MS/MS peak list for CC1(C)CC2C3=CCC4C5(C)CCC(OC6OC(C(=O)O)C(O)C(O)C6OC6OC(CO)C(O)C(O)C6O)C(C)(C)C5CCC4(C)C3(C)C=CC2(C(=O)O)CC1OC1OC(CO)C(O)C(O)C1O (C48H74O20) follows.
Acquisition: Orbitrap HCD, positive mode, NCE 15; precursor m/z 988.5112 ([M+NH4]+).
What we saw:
145.0493:9 163.0601:10 191.1794:12 321.0819:18 391.3374:9 435.3284:9 437.3421:9 453.3367:100
